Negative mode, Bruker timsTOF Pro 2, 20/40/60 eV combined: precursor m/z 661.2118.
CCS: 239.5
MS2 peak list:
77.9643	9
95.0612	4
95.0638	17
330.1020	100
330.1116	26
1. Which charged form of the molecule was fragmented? [2M-H]-
2. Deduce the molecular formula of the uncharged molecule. C15H17N5O2S
3. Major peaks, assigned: 95.0612 C5H7N2-; 77.9643 NO2S-
4. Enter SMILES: c1ccccc1-n1cc(CNS(=O)(=O)c2c(C)n[nH]c2C)cn1
